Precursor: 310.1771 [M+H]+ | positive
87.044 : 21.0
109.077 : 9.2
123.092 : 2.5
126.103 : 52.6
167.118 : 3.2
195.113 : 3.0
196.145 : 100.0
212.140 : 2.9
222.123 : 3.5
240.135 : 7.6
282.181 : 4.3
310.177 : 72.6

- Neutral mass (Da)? 309.1689
- Neutral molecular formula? C15H23N3O4
- Write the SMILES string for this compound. CC(C)c1nc(C2CCCN(C(=O)C3COCCO3)C2)no1
- Instrument: Bruker timsTOF Pro 2
- CE: stepped 20/40/60 eV
- CCS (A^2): 170.6
